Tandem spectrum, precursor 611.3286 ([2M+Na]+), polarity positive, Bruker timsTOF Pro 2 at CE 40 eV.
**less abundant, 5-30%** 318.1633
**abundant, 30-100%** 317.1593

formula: C14H22N4O3
